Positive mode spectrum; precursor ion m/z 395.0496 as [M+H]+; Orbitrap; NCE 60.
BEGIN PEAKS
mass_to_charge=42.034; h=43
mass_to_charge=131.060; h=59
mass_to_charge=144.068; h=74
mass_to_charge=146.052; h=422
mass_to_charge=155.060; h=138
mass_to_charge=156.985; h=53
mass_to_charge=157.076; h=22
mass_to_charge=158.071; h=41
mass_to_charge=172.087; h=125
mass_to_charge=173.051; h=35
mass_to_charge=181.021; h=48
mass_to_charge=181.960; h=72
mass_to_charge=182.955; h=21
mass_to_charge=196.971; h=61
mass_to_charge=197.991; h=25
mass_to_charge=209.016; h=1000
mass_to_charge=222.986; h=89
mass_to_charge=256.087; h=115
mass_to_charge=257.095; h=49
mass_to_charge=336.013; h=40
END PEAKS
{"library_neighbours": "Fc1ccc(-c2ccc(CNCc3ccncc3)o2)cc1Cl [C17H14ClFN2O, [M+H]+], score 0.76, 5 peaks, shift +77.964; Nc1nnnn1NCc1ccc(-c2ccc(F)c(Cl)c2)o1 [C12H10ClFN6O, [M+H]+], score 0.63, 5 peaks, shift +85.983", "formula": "C19H15BrN4O", "fragments": "256.087 C17H10N3+; 222.986 C9H8BrN2+; 196.971 C7H6BrN2+; 181.960 C7H5BrN+; 172.087 C10H10N3+; 155.060 C10H7N2+; 144.068 C9H8N2+; 131.060 C8H7N2+", "groups": "amide; benzene ring; aryl bromide", "smiles": "CC(=O)N1N=C(c2ccc(Br)cc2)CC1c1ccc2nccnc2c1"}
